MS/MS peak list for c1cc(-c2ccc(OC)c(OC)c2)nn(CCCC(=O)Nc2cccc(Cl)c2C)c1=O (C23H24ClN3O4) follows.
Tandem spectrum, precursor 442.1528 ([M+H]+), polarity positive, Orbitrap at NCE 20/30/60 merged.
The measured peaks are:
442.1517 4
301.1182 100
273.1234 42
257.0919 4
245.0917 13
233.0920 14
230.0685 4
217.0859 10
214.0735 7
213.0656 3
210.0680 6
168.0209 3
